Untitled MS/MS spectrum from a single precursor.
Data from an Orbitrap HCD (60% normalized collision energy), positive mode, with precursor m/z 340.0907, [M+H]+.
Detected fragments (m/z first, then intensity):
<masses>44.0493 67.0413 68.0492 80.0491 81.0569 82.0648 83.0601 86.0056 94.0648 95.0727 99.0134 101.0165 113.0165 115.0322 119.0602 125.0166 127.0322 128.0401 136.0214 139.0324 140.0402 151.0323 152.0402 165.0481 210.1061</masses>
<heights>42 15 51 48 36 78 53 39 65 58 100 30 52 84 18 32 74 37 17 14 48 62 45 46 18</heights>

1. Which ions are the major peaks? 115.0322 C4H7N2S+, 99.0134 C4H5NS+, 82.0648 C5H8N+
2. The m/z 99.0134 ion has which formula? C4H5NS+
3. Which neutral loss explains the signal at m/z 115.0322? C9H11N3O2S
4. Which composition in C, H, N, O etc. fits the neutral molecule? C13H17N5O2S2
5. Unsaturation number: 8
6. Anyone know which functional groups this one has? aniline nitrogen, sulfonamide, pyrrolidine, imidazole, thiazole
7. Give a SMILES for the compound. Cn1ccnc1S(=O)(=O)N1CC2CN(c3nccs3)CC2C1
8. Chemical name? 2-{5-[(1-methyl-1H-imidazol-2-yl)sulfonyl]-octahydropyrrolo[3,4-c]pyrrol-2-yl}-1,3-thiazole
